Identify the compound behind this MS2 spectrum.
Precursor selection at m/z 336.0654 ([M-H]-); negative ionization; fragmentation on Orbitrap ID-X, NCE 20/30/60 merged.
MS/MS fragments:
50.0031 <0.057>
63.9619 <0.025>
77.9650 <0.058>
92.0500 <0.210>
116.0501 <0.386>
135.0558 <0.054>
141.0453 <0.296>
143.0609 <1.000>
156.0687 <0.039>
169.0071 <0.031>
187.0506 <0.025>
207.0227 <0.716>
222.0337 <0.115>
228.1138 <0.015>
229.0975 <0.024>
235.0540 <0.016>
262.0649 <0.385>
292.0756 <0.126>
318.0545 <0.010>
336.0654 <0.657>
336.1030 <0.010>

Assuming [M-H]-, subtracting the adduct gives 336.0654 + 1.0073 = 337.0727 Da for the neutral.
How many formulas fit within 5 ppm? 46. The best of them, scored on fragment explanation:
C14H15N3O5S -1.7 ppm, 100%
C12H9F2N7O3 -2.4 ppm, 96%
C13H13FN5O3P -3.9 ppm, 96%
The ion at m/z 77.9650 discriminates the candidates: C14H15N3O5S gives NO2S-, while C12H9F2N7O3 offers no subformula.
The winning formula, C14H15N3O5S, shows a -1.7 ppm deviation and RDBE 9.
Given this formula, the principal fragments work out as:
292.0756 C13H14N3O3S-, loss of carbon dioxide (CO2)
262.0649 C12H12N3O2S-, loss of C2H2O3
207.0227 C9H7N2O2S-, loss of C5H7NO3
143.0609 C9H7N2-, loss of C5H7NO5S
141.0453 C9H5N2-, loss of C5H9NO5S
Likely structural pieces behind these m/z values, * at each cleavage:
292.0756 *C1(NS(=O)(=O)c2cnn(-c3ccccc3)c2)CCOC1
207.0227 *S(=O)(=O)c1cnn(-c2ccccc2)c1
143.0609 *c1cnn(-c2ccccc2)c1
141.0453 *c1cnn(-c2ccccc2)c1
Everything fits O=C(O)C1(NS(=O)(=O)c2cnn(-c3ccccc3)c2)CCOC1, a C14H15N3O5S molecule.
